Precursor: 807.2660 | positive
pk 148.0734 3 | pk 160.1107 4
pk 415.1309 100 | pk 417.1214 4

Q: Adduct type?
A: [2M+Na]+
Q: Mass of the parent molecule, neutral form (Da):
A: 392.1406
Q: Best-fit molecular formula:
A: C19H24N2O5S
Q: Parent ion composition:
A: C38H48N4NaO10S2+
Q: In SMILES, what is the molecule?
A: COc1cc(C#N)ccc1OCC(=O)N(C1CCCC1)C1CCS(=O)(=O)C1
Q: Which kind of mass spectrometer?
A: Bruker timsTOF Pro 2
Q: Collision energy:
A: 60 eV
Q: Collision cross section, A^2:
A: 265.8
